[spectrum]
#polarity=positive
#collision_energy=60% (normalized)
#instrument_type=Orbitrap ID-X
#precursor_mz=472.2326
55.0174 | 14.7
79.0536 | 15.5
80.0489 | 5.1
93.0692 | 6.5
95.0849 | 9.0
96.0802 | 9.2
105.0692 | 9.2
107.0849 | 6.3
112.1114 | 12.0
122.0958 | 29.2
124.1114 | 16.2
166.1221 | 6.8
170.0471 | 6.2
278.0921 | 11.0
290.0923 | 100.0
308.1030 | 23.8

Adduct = [M+H]+
Candidate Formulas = C21H33F4NO6 (+2.0 ppm), C17H32F3N7O3S (+2.9 ppm), C27H29N5O3 (-3.6 ppm); 75 CHNOPSFCl formulas within 5 ppm
Formula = C27H29N5O3
Class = Diphenylethers
Smiles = C=CC(=O)N1CCC(C2CCNc3c(C(N)=O)c(-c4ccc(Oc5ccccc5)cc4)nn32)CC1
Name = Zanubrutinib
